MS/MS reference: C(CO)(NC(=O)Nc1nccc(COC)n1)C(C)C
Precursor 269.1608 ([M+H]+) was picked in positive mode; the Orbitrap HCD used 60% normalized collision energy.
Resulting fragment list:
140.0816: 8 C6H10N3O+ | 134.0347: 5 C6H4N3O+ | 126.0659: 7 C5H8N3O+ | 108.0553: 35 C5H6N3+ | 81.0444: 100 C4H5N2+ | 69.0696: 2 C5H9+ | 67.0414: 5 C4H5N+ | 54.0337: 3 C3H4N+
